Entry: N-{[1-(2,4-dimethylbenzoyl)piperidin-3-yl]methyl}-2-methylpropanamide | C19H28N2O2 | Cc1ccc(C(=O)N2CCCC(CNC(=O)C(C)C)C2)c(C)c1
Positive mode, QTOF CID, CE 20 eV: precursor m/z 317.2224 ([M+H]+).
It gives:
[133.065, 100] | [167.155, 7] | [230.154, 5] | [247.180, 11] | [317.222, 41]
Collision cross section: 179.6
